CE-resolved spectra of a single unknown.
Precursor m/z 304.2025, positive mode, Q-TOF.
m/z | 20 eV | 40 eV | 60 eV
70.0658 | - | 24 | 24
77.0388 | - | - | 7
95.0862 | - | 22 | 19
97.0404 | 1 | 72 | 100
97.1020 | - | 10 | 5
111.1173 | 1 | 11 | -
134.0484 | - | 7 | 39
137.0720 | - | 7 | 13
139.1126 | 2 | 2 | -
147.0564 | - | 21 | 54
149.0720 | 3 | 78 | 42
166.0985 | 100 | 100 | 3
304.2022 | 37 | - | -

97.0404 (C4H5N2O+) becomes the base peak at high energy, while 166.0985 (C8H12N3O+) holds that role at low energy.
{"adduct": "[M+H]+", "formula": "C17H25N3O2", "smiles": "CC1CCCCC1CC(=O)N1CCCC1c1ccc(O)nn1", "name": "1-[2-(6-hydroxypyridazin-3-yl)pyrrolidin-1-yl]-2-(2-methylcyclohexyl)ethan-1-one"}
